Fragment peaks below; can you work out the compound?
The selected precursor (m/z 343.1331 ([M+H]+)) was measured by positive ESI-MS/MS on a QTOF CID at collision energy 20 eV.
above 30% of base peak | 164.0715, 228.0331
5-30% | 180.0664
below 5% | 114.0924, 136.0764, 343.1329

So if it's [M+H]+, the molecule itself is 343.1331 - 1.0073 = 342.1258 Da.
Accurate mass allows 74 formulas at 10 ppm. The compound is C15H22N2O5S (+2.6 ppm, 6 rings plus double bonds).
Product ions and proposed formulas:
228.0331 C9H10NO4S+, loss of C6H13NO
164.0715 C9H10NO2+, loss of C6H13NO3S
Match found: C15H22N2O5S / CC1CN(S(=O)(=O)c2ccc(NCC(=O)OC)cc2)CC(C)O1
